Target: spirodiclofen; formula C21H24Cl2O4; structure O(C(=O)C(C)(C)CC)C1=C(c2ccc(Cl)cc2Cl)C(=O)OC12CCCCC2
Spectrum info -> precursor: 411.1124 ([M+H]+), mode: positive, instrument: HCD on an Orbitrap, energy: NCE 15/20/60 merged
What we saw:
71.085 100 C5H11+
212.951 8 C9H3Cl2O2+
313.040 20 C15H15Cl2O3+
